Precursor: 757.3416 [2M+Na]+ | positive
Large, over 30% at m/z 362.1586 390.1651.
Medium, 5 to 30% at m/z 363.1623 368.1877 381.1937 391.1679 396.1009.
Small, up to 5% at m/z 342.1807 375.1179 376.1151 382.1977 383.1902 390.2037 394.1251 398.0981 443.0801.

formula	C18H21N7O2
smiles	CC(C(=O)N1CCC(c2nc(C)no2)CC1)n1nnc(-c2ccccc2)n1
instrument	Bruker timsTOF Pro 2
collision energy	20/40/60 eV combined
ccs	261.8
